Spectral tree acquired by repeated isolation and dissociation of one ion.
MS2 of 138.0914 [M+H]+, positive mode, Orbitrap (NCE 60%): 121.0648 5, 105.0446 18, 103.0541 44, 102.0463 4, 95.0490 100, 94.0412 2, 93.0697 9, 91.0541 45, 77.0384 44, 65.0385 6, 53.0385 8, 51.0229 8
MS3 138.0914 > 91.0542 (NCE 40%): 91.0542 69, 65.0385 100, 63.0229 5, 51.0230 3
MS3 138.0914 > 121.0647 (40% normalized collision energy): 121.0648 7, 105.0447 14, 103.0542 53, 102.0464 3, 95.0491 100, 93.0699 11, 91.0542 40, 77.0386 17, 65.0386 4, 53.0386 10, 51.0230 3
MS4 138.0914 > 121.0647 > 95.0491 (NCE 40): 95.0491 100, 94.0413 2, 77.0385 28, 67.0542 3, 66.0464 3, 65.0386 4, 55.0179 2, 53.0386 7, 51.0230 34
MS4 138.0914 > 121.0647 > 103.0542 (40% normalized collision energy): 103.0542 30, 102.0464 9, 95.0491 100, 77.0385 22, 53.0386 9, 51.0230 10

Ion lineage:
C8H12NO+ -(CH5NO)-> C7H7+
C8H12NO+ -(H3N)-> C8H9O+ -(C2H2)-> C6H7O+
C8H12NO+ -(H3N)-> C8H9O+ -(H2O)-> C8H7+
Q: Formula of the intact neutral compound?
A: C8H11NO
Q: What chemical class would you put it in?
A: Benzenoids > Benzene and substituted derivatives > Phenethylamines
Q: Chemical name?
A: m-Tyramine
Q: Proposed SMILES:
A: NCCc1cccc(O)c1
